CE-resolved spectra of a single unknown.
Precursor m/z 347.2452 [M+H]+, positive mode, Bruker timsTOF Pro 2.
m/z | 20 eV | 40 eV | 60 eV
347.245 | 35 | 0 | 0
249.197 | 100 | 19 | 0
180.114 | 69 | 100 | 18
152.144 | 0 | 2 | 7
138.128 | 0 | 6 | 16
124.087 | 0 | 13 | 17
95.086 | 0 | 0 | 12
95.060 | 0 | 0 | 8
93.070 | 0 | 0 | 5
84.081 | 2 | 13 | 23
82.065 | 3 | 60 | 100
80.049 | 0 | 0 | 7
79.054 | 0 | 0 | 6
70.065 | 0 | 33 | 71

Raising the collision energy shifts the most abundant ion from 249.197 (C15H25N2O+) to 82.065 (C5H8N+).
Write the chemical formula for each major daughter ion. 249.197 C15H25N2O+, 180.114 C9H14N3O+, 138.128 C9H16N+, 124.087 C6H10N3+, 95.086 C7H11+, 84.081 C5H10N+, 82.065 C5H8N+, 70.065 C4H8N+
Suggest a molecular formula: C19H30N4O2
Structure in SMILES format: CCc1nc(C2CCCN2CC(=O)N2CCCC3CCCCC32)no1
